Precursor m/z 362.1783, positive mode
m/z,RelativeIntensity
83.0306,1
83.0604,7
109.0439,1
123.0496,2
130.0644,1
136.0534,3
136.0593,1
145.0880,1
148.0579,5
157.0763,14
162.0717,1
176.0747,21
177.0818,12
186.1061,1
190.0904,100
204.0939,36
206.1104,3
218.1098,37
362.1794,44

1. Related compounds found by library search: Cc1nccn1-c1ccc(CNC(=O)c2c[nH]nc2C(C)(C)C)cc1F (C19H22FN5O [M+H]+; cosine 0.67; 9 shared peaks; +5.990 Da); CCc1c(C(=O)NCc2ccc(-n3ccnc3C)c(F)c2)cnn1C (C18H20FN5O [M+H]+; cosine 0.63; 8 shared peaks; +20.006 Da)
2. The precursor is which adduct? [M+H]+
3. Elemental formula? C21H20FN5
4. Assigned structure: c1ccc(-c2n[nH]cc2CNCc2ccc(-n3ccnc3C)c(F)c2)cc1
5. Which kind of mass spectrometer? Bruker timsTOF Pro 2
6. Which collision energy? 40 eV
7. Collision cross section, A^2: 186.3
